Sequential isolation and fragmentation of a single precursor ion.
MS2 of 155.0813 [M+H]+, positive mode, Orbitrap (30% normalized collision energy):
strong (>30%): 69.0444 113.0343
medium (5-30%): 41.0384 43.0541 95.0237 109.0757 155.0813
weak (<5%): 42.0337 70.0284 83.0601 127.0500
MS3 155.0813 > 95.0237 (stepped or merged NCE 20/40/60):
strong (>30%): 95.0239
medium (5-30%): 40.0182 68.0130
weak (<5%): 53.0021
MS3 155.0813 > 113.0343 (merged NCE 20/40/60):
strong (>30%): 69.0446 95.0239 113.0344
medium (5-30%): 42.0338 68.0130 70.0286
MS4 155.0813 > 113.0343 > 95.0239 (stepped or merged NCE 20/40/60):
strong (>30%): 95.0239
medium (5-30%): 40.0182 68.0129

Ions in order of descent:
C7H11N2O2+ -(C3H8O)-> C4H3N2O+
C7H11N2O2+ -(C3H6)-> C4H5N2O2+ -(H2O)-> C4H3N2O+
Q: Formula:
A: C7H10N2O2
Q: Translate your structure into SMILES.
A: CCCn1cc(C(=O)O)cn1
